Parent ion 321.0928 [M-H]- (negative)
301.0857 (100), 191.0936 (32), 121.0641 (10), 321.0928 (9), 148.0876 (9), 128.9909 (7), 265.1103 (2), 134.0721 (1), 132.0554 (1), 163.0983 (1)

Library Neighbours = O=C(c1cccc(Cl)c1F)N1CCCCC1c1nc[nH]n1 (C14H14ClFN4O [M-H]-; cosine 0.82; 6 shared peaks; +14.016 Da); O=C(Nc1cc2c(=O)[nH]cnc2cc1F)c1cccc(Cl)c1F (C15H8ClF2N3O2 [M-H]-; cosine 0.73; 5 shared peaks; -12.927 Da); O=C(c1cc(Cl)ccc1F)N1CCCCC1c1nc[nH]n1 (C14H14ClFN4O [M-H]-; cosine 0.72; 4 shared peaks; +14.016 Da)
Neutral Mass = 322.0997
Candidate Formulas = C15H16ClFN4O (+1.3 ppm), C15H18F4OS (-4.3 ppm), C11H20FN4O2PS (-8.6 ppm); 69 CHNOPSFCl formulas within 10 ppm
Formula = C15H16ClFN4O
Fragments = 301.0857 C15H14ClN4O-; 191.0936 C9H11N4O-; 148.0876 C8H10N3-; 128.9909 C6H3ClF-
Smiles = Cc1nc(C2CCCCN2C(=O)c2cccc(Cl)c2F)n[nH]1
Name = 1-(3-chloro-2-fluorobenzoyl)-2-(5-methyl-1H-1,2,4-triazol-3-yl)piperidine
Instrument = Bruker timsTOF Pro 2
Collision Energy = stepped 20/40/60 eV
Ccs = 186.6
